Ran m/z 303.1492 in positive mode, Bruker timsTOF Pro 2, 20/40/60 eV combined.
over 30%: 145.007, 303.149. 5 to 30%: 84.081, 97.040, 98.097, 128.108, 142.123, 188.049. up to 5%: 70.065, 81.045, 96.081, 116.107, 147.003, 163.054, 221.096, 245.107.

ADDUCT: [M+H]+
FORMULA: C12H22N4O3S
SMILES: C(CN1CC(C)OC(C)C1)NS(=O)(=O)c1cnn(C)c1
